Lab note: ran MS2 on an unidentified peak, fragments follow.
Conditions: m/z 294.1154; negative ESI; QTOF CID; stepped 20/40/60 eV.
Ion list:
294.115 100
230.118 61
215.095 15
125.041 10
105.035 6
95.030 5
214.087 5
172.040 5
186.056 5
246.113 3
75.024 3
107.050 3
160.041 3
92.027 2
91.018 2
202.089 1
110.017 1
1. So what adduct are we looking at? [M-H]-
2. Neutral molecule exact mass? 295.1220
3. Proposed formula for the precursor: C15H17FNO4-
4. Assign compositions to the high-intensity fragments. 230.118 C14H16NO2-; 215.095 C13H13NO2-; 125.041 C7H6FO-
5. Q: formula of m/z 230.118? C14H16NO2-
6. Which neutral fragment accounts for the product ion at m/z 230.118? CHFO2
7. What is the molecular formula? C15H18FNO4
8. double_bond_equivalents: 7
9. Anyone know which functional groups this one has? carboxylic acid, amide, methoxy, benzene ring, aryl fluoride
10. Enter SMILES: O=C(NC1(C(=O)O)CCCCC1)c1cccc(OC)c1F
11. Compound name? 1-(2-fluoro-3-methoxybenzamido)cyclohexane-1-carboxylic acid
